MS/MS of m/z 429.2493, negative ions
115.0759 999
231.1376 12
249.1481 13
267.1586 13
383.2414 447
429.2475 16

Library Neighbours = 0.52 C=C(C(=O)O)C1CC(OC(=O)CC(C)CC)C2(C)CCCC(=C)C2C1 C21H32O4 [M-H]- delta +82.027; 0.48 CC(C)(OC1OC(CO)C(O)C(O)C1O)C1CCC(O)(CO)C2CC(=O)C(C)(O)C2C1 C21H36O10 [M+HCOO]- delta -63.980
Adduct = [M+HCOO]-
Candidate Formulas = C21H36O6 (-0.2 ppm), C16H37ClN4O4 (+2.0 ppm), C18H37FO7 (-3.2 ppm); 20 CHNOPSFCl formulas within 5 ppm
Formula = C21H36O6
Fragments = 115.0759 C6H11O2-
Class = Lipids and lipid-like molecules > Fatty Acyls > Fatty acid esters
Name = Nanangenine G
Smiles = CCCCCC(=O)OC1C=C(CO)C(O)(CO)C2(C)C(O)CCC(C)(C)C12
Instrument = Orbitrap ID-X
Collision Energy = NCE 15%
